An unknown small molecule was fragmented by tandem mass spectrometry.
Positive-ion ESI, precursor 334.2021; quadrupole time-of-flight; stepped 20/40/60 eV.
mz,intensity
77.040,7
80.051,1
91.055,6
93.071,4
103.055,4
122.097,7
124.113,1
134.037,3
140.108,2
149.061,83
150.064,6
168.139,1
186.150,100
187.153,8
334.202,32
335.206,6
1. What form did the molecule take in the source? [M+H]+
2. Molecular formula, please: C19H27NO4
3. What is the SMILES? CCOC1CC(O)C12CCN(C(=O)c1ccc(CC)cc1O)CC2
